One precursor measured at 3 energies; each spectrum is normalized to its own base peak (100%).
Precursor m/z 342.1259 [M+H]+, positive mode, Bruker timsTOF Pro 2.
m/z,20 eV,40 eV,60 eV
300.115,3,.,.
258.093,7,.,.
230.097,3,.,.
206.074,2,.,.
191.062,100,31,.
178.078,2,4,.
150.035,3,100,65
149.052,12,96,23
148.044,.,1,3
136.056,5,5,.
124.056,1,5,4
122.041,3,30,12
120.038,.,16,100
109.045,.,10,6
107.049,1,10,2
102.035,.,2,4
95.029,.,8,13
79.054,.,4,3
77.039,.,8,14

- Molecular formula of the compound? C18H16FN3O3
- Connectivity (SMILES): Cc1nc(C(NC(=O)COc2ccccc2)c2ccccc2F)no1
